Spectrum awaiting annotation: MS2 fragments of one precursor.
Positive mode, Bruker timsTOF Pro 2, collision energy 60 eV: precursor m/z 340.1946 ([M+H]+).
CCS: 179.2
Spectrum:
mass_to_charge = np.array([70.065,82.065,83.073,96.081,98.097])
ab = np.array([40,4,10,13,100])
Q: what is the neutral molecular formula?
C16H23F2N5O
Proposed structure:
c1nc(C(=O)NC2CCN(C3CCN(C)CC3)C2)cc(C(F)F)n1
Which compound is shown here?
6-(difluoromethyl)-N-[1-(1-methylpiperidin-4-yl)pyrrolidin-3-yl]pyrimidine-4-carboxamide
